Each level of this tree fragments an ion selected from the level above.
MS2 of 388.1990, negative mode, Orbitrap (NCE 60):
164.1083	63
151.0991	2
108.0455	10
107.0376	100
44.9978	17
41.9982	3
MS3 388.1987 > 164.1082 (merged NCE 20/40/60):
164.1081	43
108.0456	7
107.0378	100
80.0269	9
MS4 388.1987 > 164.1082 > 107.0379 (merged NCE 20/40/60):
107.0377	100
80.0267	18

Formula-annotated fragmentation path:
C19H26N5O4- -(C9H12N4O3)-> C10H14NO- -(C4H9)-> C6H5NO-
Selected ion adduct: [M+HCOO]-. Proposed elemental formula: C18H25N5O2. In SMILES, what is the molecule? Cc1nc2n(n1)CC(NC(=O)Nc1cccc(OCC(C)C)c1)CC2.
